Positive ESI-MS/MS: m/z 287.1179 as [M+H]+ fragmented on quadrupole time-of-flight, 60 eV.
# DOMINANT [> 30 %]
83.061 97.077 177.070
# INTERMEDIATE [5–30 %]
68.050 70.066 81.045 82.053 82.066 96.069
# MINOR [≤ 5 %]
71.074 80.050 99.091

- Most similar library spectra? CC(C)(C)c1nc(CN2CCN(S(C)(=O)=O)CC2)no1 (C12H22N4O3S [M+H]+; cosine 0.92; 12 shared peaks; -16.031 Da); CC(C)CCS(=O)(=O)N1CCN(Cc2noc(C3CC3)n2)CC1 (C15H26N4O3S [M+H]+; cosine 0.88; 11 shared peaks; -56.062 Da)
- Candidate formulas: C11H18N4O3S (+2.3 ppm), C17H19O2P (-5.7 ppm), C10H22O7S (+7.0 ppm), C13H16F2N2O3 (-8.0 ppm); 32 CHNOPSFCl formulas within 10 ppm
- What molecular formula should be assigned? C11H18N4O3S
- Major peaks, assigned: 177.070 C6H13N2O2S+; 97.077 C5H9N2+; 96.069 C5H8N2+; 83.061 C4H7N2+; 82.053 C4H6N2+; 81.045 C4H5N2+; 70.066 C4H8N+; 68.050 C4H6N+
- Structure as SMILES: CS(=O)(=O)N1CCN(Cc2noc(C3CC3)n2)CC1
